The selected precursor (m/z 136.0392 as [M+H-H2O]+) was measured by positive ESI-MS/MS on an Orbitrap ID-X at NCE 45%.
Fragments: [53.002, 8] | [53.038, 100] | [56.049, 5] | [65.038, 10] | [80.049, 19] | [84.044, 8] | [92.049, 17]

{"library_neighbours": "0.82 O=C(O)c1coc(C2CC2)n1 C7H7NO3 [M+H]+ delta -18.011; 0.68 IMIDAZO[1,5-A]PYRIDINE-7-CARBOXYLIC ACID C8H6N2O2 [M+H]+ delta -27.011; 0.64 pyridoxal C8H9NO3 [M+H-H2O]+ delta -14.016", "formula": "C7H7NO3", "fragments": "92.049 C6H6N+, 80.049 C5H6N+", "groups": "carboxylic acid, pyridine", "smiles": "Cc1c[nH]cc(C(=O)O)c1=O"}
